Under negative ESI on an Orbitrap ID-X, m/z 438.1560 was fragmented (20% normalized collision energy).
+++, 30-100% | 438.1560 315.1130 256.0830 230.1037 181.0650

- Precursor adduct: [M-H]-
- Candidate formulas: C16H33Cl2F2N3O2S (-1.3 ppm), C25H21N5O3 (-2.6 ppm), C23H20F3N5O (+2.9 ppm), C16H30Cl2F3N3O3 (+3.7 ppm); 95 CHNOPSFCl formulas within 5 ppm
- What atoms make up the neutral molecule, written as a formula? C25H21N5O3
- Identify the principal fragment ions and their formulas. 256.0830 C12H10N5O2-, 230.1037 C11H12N5O-, 181.0650 C13H9O-
- In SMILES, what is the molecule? Cc1cc(NC(=O)C2c3ccccc3Oc3ccccc32)n(-c2nc(=O)c3c([nH]2)CCC3)n1
